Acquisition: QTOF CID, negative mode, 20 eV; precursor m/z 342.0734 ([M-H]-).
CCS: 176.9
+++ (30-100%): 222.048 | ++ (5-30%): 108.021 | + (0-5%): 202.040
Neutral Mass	343.0802
Candidate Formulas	C14H15F2N3O3S (+1.3 ppm), C9H19ClFN7S2 (-2.7 ppm), C11H19FNO8P (-7.4 ppm); 92 CHNOPSFCl formulas within 10 ppm
Formula	C14H15F2N3O3S
Fragments	222.048 C10H6F2N3O-, 108.021 C4H2N3O-
Smiles	CCS(=O)(=O)CCn1ccc(NC(=O)c2cc(F)ccc2F)n1
